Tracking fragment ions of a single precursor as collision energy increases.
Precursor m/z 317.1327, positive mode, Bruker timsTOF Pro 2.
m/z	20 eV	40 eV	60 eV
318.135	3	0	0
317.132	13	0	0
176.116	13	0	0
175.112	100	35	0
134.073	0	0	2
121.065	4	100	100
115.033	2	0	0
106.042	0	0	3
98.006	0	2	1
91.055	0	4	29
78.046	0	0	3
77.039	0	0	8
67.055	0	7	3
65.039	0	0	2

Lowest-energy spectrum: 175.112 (C12H15O+) on top. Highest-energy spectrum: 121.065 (C8H9O+) on top.
1. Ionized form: [M+H]+
2. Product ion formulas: 175.112 C12H15O+; 121.065 C8H9O+; 91.055 C7H7+
3. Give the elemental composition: C17H20N2O2S
4. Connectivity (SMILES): COc1cccc(C2(C(=O)NCc3nccs3)CCCC2)c1
